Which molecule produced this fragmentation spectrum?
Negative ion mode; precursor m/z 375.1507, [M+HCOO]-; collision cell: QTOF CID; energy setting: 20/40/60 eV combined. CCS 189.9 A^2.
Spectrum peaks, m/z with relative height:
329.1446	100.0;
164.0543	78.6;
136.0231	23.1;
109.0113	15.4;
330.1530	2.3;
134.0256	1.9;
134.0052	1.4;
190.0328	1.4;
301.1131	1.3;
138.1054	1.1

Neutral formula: C17H22N4OS
Compound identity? 1-(3,4-dihydro-2H-1-benzothiopyran-4-yl)-3-[3-(5-methyl-1H-pyrazol-4-yl)propyl]urea
Resolved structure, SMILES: c1n[nH]c(C)c1CCCNC(=O)NC1CCSc2ccccc21
